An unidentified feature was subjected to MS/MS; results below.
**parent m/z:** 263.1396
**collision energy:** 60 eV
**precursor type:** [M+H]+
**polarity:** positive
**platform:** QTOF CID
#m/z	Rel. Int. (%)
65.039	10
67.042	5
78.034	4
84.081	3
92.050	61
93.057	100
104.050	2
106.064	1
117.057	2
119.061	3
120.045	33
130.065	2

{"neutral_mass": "262.1317", "precursor_ion": "C14H19N2O3+", "fragments": "120.045 C7H6NO+; 119.061 C7H7N2+; 93.057 C6H7N+; 92.050 C6H6N+; 78.034 C5H4N+; 67.042 C4H5N+; 65.039 C5H5+", "formula": "C14H18N2O3", "rdbe": "7", "groups": "ester, amide, methoxy, pyridine", "smiles": "COC(=O)C(C)N(C(=O)Cc1cccnc1)C1CC1"}
